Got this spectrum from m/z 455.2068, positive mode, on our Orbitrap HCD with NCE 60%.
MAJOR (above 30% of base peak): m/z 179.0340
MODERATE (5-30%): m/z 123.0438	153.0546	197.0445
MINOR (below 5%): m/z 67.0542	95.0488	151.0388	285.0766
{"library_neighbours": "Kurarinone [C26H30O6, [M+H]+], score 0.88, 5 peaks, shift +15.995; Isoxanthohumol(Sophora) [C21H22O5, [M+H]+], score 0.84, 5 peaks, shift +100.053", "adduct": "[M+H]+", "candidate_formulas": "C17H32F2N6O2S2 (-0.2 ppm), C26H30O7 (+0.8 ppm), C16H32Cl2F4N6 (-1.4 ppm), C24H35FO3S2 (-3.6 ppm), C22H35ClF3O2P (-4.4 ppm); 99 CHNOPSFCl formulas within 5 ppm", "formula": "C26H30O7", "precursor_ion": "C26H31O7+", "class": "Flavans", "np_class": "Shikimates and Phenylpropanoids; Flavonoids; Dihydroflavonols", "name": "Kushenol I", "smiles": "C=C(C)C(CC=C(C)C)Cc1c(O)cc(OC)c2c1OC(c1ccc(O)cc1O)C(O)C2=O", "reported_from": "Sophora flavescens, Megaselia flavescens, Gentiana straminea and others"}
